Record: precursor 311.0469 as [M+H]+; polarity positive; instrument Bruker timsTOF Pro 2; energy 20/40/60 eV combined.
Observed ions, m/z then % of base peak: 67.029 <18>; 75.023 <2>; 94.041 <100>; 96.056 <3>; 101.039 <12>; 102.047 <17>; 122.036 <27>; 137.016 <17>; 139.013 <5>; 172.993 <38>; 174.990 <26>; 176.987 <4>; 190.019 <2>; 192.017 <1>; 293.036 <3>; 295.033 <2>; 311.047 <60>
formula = C13H12Cl2N4O
rdbe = 9
groups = amide; aniline nitrogen; benzene ring; aryl chloride
smiles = Nc1nccnc1C(=O)NCCc1c(Cl)cccc1Cl
